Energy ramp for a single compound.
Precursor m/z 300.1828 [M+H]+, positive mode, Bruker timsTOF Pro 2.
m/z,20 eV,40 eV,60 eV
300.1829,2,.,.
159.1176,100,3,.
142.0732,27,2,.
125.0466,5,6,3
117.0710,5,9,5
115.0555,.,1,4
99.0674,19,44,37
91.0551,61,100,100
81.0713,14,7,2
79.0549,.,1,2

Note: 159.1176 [C12H15+] is the top peak at low CE, replaced by 91.0551 [C7H7+] once the energy is high.
Annotated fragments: 159.1176 C12H15+; 142.0732 C4H8N5O+; 99.0674 C3H7N4+; 91.0551 C7H7+; 81.0713 C6H9+
State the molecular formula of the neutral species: C16H21N5O
Deduced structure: Cn1ncnc1NC(=O)NC(c1ccccc1)C1CCCC1
